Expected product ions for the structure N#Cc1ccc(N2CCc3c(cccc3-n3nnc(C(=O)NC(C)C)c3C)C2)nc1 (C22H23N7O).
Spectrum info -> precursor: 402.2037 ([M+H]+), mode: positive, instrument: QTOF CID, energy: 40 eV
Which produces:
129.0703 / 87
131.0727 / 125 <C9H9N+>
132.0560 / 423 <C7H6N3+>
143.0776 / 237
144.0812 / 899
154.0659 / 94
155.0731 / 251
156.0803 / 234
158.0962 / 831
168.0808 / 403
170.0949 / 999
184.0776 / 983
185.1083 / 161
186.0932 / 285
196.0760 / 418
198.0915 / 109
201.1026 / 530
213.1024 / 257
275.1295 / 150 <C17H15N4+>
315.1256 / 227
